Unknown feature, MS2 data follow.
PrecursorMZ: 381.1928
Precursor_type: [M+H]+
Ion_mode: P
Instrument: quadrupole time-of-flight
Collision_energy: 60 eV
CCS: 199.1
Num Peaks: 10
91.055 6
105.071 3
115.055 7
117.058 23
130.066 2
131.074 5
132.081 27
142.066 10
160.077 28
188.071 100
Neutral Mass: 380.1848
Diagnostic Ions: 91.055 = benzyl/tropylium
Formula: C21H24N4O3
Groups: amide; lactam; aniline nitrogen; benzene ring; pyridine; morpholine
Smiles: C1COCCN1c1cccc(CNC(=O)c2ccc3c(c2)CCC(=O)N3C)n1
